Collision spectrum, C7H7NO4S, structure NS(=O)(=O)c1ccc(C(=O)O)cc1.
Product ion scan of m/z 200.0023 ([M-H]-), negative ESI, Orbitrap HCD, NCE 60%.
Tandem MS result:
No.,peak_mz,I,assignment
1,61.970,424,NOS-
2,63.962,131,O2S-
3,79.981,999,H2NO2S-
4,139.993,26,
